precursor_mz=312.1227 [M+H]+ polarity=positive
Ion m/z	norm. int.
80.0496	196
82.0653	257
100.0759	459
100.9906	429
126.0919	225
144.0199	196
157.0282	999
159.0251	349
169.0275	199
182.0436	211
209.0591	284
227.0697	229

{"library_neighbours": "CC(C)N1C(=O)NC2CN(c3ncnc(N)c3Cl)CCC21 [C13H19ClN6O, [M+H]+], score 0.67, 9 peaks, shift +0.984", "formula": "C13H18ClN5O2", "fragments": "227.0697 C9H12ClN4O+, 209.0591 C9H10ClN4+, 126.0919 C7H12NO+, 100.0759 C5H10NO+, 82.0653 C5H8N+", "diagnostic_ions": "100.0759 = methylene-morpholinium", "groups": "amide, piperidine, morpholine, pyrimidine, aryl chloride", "smiles": "CC(=O)N1CCOC2CCN(c3ncnc(N)c3Cl)CC21", "instrument": "Bruker timsTOF Pro 2", "collision_energy": "60 eV", "ccs": "169.5"}
